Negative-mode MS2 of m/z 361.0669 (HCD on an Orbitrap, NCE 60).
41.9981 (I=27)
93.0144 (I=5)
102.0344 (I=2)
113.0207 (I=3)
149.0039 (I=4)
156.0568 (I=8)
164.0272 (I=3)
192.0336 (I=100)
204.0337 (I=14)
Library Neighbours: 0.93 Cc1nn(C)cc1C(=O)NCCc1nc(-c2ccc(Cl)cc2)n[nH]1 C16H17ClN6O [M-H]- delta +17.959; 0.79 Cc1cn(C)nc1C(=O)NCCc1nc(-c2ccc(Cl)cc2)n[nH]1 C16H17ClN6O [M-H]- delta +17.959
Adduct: [M-H]-
Formula: C17H13ClF2N4O
Fragments: 204.0337 C10H7ClN3-, 192.0336 C9H7ClN3-, 156.0568 C9H6N3-, 113.0207 C6H3F2-, 93.0144 C6H2F-, 41.9981 CNO-
Diagnostic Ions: 41.9981 = cyanate
Smiles: O=C(NCCc1nc(-c2ccc(Cl)cc2)n[nH]1)c1cc(F)cc(F)c1
